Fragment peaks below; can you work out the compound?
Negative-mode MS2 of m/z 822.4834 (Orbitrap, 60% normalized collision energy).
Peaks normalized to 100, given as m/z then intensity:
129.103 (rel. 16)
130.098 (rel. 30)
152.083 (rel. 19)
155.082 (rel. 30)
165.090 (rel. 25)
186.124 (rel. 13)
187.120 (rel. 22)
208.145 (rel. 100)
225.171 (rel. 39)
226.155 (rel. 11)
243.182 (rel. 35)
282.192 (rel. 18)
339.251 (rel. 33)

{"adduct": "[M+HCOO]-", "neutral_mass": "777.4861", "precursor_ion": "C37H64N11O10-", "fragments": "243.182 C11H23N4O2-, 225.171 C11H21N4O-, 208.145 C11H18N3O-, 187.120 C7H15N4O2-, 155.082 C7H11N2O2-, 152.083 C7H10N3O-, 130.098 C5H12N3O-, 129.103 C6H13N2O-", "formula": "C36H63N11O8", "rdbe": "11", "groups": "amide; primary amine; guanidine; furan", "name": "2-furoyl-LIGRLO-amide", "smiles": "CCC(C)C(NC(=O)C(CC(C)C)NC(=O)c1ccco1)C(=O)NCC(=O)NC(CCCN=C(N)N)C(=O)NC(CC(C)C)C(=O)NC(CCCN)C(N)=O"}
